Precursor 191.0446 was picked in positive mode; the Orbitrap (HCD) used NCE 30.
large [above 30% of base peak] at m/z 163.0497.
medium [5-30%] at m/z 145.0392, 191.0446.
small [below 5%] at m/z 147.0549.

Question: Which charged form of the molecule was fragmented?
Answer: [M+H]+
Question: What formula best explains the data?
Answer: C9H6N2O3
Question: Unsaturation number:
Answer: 8
Question: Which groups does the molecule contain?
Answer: carboxylic acid, pyridine
Question: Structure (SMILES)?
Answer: O=C(O)c1ccc2c(=O)[nH]ccc2n1
